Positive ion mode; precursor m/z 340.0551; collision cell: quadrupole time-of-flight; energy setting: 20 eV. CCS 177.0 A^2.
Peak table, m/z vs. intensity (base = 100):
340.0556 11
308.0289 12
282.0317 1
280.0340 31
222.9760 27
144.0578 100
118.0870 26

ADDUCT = [M+H]+
NEUTRAL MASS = 339.0470
PRECURSOR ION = C15H19BrNO3+
FRAGMENTS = 308.0289 C14H15BrNO2+; 280.0340 C13H15BrNO+; 222.9760 C10H8BrO+; 144.0578 C10H8O+; 118.0870 C5H12NO2+
NEUTRAL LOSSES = CH4O (methanol) to 308.0289
FORMULA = C15H18BrNO3
RDBE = 7
GROUPS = ester, amide, methoxy, benzene ring, aryl bromide
SMILES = COC(=O)C(C)(C)NC(=O)C1CC1c1ccc(Br)cc1
NAME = methyl 2-{[2-(4-bromophenyl)cyclopropyl]formamido}-2-methylpropanoate
